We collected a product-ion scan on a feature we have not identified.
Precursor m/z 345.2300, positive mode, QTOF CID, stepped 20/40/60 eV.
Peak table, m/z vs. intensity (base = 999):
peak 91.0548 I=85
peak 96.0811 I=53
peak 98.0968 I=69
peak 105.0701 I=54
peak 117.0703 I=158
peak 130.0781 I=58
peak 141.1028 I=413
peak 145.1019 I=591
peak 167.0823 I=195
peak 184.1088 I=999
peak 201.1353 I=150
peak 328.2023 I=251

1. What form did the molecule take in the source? [M+H]+
2. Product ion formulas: 328.2023 C19H26N3O2+; 201.1353 C8H17N4O2+; 184.1088 C8H14N3O2+; 167.0823 C8H11N2O2+; 145.1019 C11H13+; 141.1028 C7H13N2O+; 117.0703 C9H9+; 91.0548 C7H7+
3. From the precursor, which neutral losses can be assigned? H3N (ammonia) to 328.2023
4. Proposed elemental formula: C19H28N4O2
5. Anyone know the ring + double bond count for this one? 8
6. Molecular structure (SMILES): NC(=O)NCC1CCCN(C(=O)NC2CCCCc3ccccc32)C1
7. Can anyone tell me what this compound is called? 3-[(carbamoylamino)methyl]-N-{6,7,8,9-tetrahydro-5H-benzo[7]annulen-5-yl}piperidine-1-carboxamide
